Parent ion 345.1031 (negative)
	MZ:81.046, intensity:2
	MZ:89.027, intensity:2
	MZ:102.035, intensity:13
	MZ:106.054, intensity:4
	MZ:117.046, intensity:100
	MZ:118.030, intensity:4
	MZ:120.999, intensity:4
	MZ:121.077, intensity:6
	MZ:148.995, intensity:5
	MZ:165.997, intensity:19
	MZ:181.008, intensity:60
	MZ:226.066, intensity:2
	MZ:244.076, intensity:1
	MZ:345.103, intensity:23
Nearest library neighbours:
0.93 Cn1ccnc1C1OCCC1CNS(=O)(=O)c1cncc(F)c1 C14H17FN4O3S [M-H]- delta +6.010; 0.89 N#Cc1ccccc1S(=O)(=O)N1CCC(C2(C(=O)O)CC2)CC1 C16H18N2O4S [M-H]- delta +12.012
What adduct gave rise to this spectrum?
[M-H]-
Neutral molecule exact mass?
346.1100
Possible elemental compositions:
C16H18N4O3S (+1.2 ppm), C11H19ClN8OS (+3.7 ppm), C16H21ClF2N2S (+6.3 ppm), C12H20ClN6O2P (+8.6 ppm), C11H22ClF2N4O2P (-9.6 ppm); 90 CHNOPSFCl formulas within 10 ppm
What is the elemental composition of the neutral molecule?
C16H18N4O3S
Assign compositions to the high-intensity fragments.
181.008 C7H5N2O2S-, 165.997 C7H4NO2S-, 117.046 C7H5N2-
Tentative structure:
Cn1ccnc1C1OCCC1CNS(=O)(=O)c1cccc(C#N)c1
Instrument:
Bruker timsTOF Pro 2
Energy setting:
40 eV
CCS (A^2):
181.1
